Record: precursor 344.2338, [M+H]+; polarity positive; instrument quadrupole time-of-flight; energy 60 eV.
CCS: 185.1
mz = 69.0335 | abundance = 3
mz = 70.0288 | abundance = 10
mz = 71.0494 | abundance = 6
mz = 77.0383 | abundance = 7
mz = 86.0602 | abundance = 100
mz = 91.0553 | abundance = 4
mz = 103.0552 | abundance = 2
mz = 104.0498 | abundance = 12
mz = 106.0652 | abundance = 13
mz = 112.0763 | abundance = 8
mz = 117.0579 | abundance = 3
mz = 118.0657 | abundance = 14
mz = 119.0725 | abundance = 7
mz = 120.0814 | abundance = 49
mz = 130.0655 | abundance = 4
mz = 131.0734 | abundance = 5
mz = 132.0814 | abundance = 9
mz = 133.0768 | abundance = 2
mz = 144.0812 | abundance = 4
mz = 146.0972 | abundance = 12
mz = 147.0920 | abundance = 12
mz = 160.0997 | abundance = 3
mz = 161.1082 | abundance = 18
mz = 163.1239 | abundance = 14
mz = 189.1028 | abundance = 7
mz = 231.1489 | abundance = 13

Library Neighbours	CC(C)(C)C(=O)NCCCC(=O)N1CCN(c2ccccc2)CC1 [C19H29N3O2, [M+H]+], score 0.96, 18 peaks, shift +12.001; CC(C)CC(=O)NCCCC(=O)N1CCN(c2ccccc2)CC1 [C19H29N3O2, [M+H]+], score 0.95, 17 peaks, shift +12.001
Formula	C20H29N3O2
Smiles	O=C(CC1CCC1)NCCCC(=O)N1CCN(c2ccccc2)CC1
